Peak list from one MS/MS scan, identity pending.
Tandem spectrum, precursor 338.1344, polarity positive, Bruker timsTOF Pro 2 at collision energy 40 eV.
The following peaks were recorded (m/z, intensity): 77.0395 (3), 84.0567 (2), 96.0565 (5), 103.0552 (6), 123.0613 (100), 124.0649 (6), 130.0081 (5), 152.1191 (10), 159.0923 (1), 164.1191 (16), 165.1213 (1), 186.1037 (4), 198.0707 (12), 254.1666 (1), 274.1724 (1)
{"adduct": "[M+H]+", "neutral_mass": "337.1260", "precursor_ion": "C16H21FN3O2S+", "fragments": "123.0613 C8H8F+", "formula": "C16H20FN3O2S", "rdbe": "8", "groups": "aniline nitrogen, sulfonamide, benzene ring, pyrazole, aryl fluoride", "smiles": "Cc1ccc(CS(=O)(=O)Nc2cc(C3CCCC3)[nH]n2)c(F)c1"}
